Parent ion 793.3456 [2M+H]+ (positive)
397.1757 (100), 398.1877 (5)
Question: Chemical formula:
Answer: C22H24N2O5
Question: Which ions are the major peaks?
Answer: 397.1757 C22H25N2O5+
Question: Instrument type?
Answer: Bruker timsTOF Pro 2
Question: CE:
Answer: 20 eV
Question: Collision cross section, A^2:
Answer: 289.9
